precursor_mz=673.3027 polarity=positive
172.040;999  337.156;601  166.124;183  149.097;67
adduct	[2M+H]+
formula	C20H20N2O3
fragments	337.156 C20H21N2O3+, 172.040 C10H6NO2+, 166.124 C10H16NO+, 149.097 C10H13O+
smiles	C(CNC(=O)c1c[nH]c(=O)c2ccccc12)c1ccc(C)c(OC)c1
name	N-[2-(3-methoxy-4-methylphenyl)ethyl]-1-oxo-1,2-dihydroisoquinoline-4-carboxamide
instrument	Bruker timsTOF Pro 2
collision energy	40 eV
ccs	239.7
